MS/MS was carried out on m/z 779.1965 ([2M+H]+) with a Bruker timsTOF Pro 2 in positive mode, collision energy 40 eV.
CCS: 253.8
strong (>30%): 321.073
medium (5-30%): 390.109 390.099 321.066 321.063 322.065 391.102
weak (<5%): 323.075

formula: C17H16FN5O3S
